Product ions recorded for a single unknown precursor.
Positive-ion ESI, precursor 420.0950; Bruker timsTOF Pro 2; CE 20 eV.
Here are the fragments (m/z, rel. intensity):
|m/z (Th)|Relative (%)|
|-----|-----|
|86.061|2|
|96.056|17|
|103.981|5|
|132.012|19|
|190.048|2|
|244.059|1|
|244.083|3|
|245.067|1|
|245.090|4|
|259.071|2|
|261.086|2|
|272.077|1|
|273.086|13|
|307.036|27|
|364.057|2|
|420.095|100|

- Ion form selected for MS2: [M+H]+
- Elemental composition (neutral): C15H16F3N5O4S
- Output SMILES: CCn1nncc1S(=O)(=O)NC1CCN(c2cccc(OC(F)(F)F)c2)C1=O
